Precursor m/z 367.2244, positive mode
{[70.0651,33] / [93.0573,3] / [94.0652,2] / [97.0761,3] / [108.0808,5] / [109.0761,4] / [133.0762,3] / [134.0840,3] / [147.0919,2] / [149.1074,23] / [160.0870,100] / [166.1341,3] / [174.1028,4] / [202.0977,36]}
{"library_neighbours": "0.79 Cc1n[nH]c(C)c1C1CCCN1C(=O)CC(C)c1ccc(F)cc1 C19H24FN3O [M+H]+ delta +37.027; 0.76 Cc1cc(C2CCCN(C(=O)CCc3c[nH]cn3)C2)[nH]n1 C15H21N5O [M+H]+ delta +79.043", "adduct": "[M+H]+", "neutral_mass": "366.2168", "formula": "C20H26N6O", "fragments": "202.0977 C11H12N3O+; 160.0870 C9H10N3+; 149.1074 C9H13N2+; 108.0808 C7H10N+; 70.0651 C4H8N+", "smiles": "Cc1nc2ccnn2c(C)c1CCC(=O)N1CCCC1c1c(C)n[nH]c1C", "instrument": "Orbitrap ID-X", "collision_energy": "60% (normalized)"}
